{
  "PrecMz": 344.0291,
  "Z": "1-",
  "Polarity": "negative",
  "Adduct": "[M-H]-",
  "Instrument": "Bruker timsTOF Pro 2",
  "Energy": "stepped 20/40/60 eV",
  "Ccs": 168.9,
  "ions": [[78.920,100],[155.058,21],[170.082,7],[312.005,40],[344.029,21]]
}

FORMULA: C14H17BrFNO3
PRECURSOR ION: C14H16BrFNO3-
NEUTRAL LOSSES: CH4O (methanol) to 312.005
DIAGNOSTIC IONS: 78.920 = bromide
SMILES: CCC(C)C(NC(=O)c1ccc(F)cc1Br)C(=O)OC
NAME: methyl (2S,3S)-2-[(2-bromo-4-fluorophenyl)formamido]-3-methylpentanoate
